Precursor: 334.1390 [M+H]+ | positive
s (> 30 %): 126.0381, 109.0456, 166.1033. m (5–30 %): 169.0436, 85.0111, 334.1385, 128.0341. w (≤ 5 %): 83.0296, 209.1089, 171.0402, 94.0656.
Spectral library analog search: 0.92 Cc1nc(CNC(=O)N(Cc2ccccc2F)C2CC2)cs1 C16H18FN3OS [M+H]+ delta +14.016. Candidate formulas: C12H23F3NO4P (+0.1 ppm), C17H20FN3OS (+1.8 ppm), C15H25FNO2PS (-3.1 ppm), C10H25Cl2N5O3 (-5.2 ppm), C14H24NO6P (-7.2 ppm); 53 CHNOPSFCl formulas within 10 ppm. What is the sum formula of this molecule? C17H20FN3OS. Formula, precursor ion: C17H21FN3OS+. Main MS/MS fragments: 209.1089 C11H14FN2O+, 169.0436 C7H9N2OS+, 166.1033 C10H13FN+, 109.0456 C7H6F+. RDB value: 9. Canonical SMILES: Cc1nc(C(C)NC(=O)N(Cc2ccccc2F)C2CC2)cs1. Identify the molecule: 1-cyclopropyl-1-[(2-fluorophenyl)methyl]-3-[1-(2-methyl-1,3-thiazol-4-yl)ethyl]urea. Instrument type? Bruker timsTOF Pro 2. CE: 20/40/60 eV combined. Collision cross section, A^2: 173.9.
